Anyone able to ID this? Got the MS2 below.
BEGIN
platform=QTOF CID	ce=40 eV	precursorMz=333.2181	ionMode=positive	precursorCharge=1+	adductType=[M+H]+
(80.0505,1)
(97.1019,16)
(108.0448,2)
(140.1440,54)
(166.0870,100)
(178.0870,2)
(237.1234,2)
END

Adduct [M+H]+ -> M = 333.2181 - 1.0073 = 332.2108 Da
19 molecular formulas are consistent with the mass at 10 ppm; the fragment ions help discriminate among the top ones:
C12H28N8OS +0.4 ppm, 41%
C19H28N2O3 +2.5 ppm, 98%
C14H29ClN6O +5.1 ppm, 41%
C13H29N6O2P +5.6 ppm, 99%
C12H25FN8O2 +7.1 ppm, 98%
Coverage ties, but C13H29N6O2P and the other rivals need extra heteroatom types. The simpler C19H28N2O3 is right (+2.5 ppm; RDBE 7).
Major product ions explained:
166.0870 C9H12NO2+, loss of C10H17NO
140.1440 C9H18N+, loss of C10H11NO3
97.1019 C7H13+, loss of C12H16N2O3
Final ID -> CC1CCC(N(C)CC(=O)Nc2ccc3c(c2)OCCCO3)CC1 | C19H28N2O3
